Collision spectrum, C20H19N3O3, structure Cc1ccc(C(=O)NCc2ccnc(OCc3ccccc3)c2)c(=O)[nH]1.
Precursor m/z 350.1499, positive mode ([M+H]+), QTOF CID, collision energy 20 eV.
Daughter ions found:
m/z, RA
91.055, 31
136.040, 60
198.092, 14
200.109, 2
215.119, 70
226.087, 4
259.096, 5
272.104, 4
332.139, 6
350.151, 100
Ion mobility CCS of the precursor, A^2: 184.8
